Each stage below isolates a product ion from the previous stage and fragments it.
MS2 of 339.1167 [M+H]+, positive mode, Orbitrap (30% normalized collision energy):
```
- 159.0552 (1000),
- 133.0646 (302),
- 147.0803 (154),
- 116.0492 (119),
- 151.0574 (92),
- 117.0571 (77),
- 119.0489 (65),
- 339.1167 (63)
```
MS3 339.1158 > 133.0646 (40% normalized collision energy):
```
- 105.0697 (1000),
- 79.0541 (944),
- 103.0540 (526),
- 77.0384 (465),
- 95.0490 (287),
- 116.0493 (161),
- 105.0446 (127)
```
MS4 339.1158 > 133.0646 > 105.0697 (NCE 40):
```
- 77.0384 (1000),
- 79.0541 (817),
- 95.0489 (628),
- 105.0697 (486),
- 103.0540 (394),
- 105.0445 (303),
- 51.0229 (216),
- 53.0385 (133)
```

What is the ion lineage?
C19H19N2O2S+ -(C10H10N2OS)-> C9H9O+ -(CO)-> C8H9+
MolecularFormula: C19H18N2O2S. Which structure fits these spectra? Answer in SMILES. Cc1ccc(C)c(C(=O)CSc2nnc(-c3ccccc3C)o2)c1. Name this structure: 1-(2,5-dimethylphenyl)-2-{[5-(2-methylphenyl)-1,3,4-oxadiazol-2-yl]sulfanyl}ethanone.
